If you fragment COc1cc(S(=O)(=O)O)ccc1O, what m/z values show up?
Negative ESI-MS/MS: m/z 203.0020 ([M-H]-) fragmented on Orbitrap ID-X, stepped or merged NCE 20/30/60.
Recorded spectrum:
# 0-5%
95.0134
# 5-30%
79.9570 [O3S-], 123.0083
# 30-100%
124.0161, 187.9778 [C6H4O5S-], 203.0011 [C7H7O5S-]
